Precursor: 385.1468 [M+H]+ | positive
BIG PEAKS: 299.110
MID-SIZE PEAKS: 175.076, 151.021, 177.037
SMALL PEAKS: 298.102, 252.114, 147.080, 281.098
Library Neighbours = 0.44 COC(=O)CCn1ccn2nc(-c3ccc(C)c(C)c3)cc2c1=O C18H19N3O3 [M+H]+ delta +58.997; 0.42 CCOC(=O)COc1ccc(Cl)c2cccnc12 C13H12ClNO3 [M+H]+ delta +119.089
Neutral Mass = 384.1395
Formula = C22H24O4S
Smiles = CSc1ccc(C(=O)C=Cc2cc(C)c(OC(C)(C)C(=O)O)c(C)c2)cc1
Name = Elafibranor
Instrument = Orbitrap ID-X
Collision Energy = NCE 30%
